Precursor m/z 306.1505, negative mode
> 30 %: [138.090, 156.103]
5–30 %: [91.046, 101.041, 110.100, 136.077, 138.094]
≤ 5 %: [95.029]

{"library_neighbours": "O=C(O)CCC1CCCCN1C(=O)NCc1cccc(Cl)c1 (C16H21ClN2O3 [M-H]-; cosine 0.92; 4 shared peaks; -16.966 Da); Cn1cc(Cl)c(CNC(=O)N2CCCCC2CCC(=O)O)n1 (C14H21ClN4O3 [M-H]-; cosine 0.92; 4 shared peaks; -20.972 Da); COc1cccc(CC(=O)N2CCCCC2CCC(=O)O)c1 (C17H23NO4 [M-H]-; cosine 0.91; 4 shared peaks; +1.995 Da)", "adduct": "[M-H]-", "neutral_mass": "307.1584", "candidate_formulas": "C17H22FNO3 (-1.9 ppm), C12H22F5NO2 (+2.3 ppm), C10H19F2N7O2 (+3.1 ppm), C15H22ClN5 (+4.6 ppm), C18H20F3N (+9.7 ppm); 23 CHNOPSFCl formulas within 10 ppm", "formula": "C17H22FNO3", "smiles": "C(=O)(C(C)c1cccc(F)c1)N1CCCCC1CCC(=O)O", "instrument": "Bruker timsTOF Pro 2", "collision_energy": "60 eV", "ccs": "174.1"}
